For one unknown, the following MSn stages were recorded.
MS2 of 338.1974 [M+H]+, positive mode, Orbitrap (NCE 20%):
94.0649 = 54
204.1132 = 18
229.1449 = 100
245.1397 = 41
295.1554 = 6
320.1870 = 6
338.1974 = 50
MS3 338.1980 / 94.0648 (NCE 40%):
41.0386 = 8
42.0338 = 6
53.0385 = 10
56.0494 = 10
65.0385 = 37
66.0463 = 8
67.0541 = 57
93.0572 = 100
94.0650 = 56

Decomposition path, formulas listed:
C19H24N5O+, minus C13H16N4O gives C6H8N+
FORMULA	C19H23N5O
SMILES	Cc1cc(C(=O)N2CCN(Cc3cccnc3)CC2)nc(C2CC2)n1
